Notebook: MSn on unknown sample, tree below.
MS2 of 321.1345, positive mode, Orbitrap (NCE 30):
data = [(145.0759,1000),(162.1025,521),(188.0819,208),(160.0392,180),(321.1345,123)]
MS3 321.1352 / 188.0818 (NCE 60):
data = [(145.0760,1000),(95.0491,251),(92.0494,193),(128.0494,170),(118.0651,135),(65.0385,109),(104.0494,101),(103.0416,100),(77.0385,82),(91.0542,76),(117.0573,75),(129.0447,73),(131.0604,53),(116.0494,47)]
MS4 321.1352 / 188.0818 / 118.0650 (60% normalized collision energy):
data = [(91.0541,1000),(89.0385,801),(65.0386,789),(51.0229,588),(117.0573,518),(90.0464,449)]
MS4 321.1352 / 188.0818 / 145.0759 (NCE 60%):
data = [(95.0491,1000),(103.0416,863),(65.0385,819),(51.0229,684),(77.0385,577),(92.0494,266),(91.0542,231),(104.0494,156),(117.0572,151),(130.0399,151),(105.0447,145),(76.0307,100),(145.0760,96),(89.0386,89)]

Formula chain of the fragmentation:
C18H17N4O2+, minus C8H7NO gives C10H10N3O+, minus C2H2N2O gives C8H8N+
C18H17N4O2+, minus C8H7NO gives C10H10N3O+, minus CHNO gives C9H9N2+
Ionization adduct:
[M+H]+
Candidate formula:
C18H16N4O2
Q: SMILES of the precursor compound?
Cn1c(CNC(=O)Cc2noc3ccccc23)nc2ccccc21
